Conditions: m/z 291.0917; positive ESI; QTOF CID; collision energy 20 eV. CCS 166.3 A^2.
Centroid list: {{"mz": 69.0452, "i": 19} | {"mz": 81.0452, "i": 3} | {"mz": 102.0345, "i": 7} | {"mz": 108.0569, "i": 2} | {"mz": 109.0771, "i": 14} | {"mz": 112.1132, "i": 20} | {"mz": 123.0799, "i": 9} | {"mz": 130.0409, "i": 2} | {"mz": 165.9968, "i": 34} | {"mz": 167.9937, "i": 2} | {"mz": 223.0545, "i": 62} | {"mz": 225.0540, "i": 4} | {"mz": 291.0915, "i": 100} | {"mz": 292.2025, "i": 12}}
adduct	[M+H]+
neutral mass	290.0837
precursor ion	C13H15N4O2S+
fragments	223.0545 C10H11N2O2S+, 165.9968 C7H4NO2S+, 109.0771 C6H9N2+, 102.0345 C7H4N+, 69.0452 C3H5N2+
formula	C13H14N4O2S
rdbe	9
groups	nitrile; sulfonamide; benzene ring; pyrazole
smiles	CC(Cn1cccn1)NS(=O)(=O)c1cccc(C#N)c1
